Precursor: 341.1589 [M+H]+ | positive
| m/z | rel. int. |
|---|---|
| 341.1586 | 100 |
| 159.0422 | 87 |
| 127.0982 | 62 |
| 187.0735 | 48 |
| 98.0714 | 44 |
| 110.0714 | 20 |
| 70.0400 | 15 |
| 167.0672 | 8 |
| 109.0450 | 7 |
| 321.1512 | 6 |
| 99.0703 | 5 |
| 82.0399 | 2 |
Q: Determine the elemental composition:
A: C16H19F3N4O
Q: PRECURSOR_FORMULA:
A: C16H20F3N4O+
Q: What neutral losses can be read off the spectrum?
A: FH (hydrogen fluoride) to 321.1512
Q: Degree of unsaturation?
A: 8
Q: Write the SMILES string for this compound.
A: CCn1cnnc1CNC(=O)C(C)(C)c1cccc(C(F)(F)F)c1
Q: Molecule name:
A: N-[(4-ethyl-4H-1,2,4-triazol-3-yl)methyl]-2-methyl-2-[3-(trifluoromethyl)phenyl]propanamide
Q: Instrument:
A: Bruker timsTOF Pro 2
Q: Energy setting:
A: 20/40/60 eV combined
Q: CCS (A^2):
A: 175.2
